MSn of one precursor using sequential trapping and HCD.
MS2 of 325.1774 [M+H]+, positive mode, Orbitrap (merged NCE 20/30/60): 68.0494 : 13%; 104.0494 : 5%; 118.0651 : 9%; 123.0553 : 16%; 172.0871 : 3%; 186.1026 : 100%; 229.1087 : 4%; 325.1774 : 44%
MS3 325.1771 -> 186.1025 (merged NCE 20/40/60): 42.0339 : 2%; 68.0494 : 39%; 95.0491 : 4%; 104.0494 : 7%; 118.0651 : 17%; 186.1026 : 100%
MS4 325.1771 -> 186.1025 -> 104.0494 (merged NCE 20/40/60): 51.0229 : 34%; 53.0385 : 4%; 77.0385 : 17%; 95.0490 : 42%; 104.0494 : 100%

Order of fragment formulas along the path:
C17H21N6O+ -(C6H9N3O)-> C11H12N3+
Determine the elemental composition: C17H20N6O
What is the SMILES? Cc1cc(C(=O)NCCc2nnc(-c3ccccc3)n2C)n(C)n1
